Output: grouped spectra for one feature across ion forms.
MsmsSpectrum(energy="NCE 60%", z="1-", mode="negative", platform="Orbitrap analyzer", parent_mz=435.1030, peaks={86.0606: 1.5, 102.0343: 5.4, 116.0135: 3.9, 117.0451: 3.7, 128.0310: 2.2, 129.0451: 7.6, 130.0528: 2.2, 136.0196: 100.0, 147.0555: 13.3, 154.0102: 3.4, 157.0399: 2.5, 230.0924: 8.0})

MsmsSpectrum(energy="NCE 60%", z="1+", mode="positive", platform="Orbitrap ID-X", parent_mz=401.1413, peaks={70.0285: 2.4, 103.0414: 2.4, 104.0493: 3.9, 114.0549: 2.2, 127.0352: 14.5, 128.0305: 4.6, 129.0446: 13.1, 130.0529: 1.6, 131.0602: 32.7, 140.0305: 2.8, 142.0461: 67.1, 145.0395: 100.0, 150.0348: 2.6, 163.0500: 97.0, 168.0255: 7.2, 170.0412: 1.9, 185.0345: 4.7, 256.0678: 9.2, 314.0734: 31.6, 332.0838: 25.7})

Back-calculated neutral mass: 400.1336 from 435.1030 as [M+Cl]-, 400.1340 from 401.1413 as [M+H]+.
{"formula": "C20H18F2N4O3", "fragments": "from the [M+H]+ precursor, 314.0734 C16H10F2N3O2+, 145.0395 C8H5N2O+, 142.0461 C7H6F2N+, 131.0602 C8H7N2+, 129.0446 C8H5N2+", "name": "N-(2,4-DIFLUOROPHENYL)-2-[3-(MORPHOLINE-4-CARBONYL)-1H-INDAZOL-1-YL]ACETAMIDE", "smiles": "O=C(Cn1nc(C(=O)N2CCOCC2)c2ccccc21)Nc1ccc(F)cc1F"}
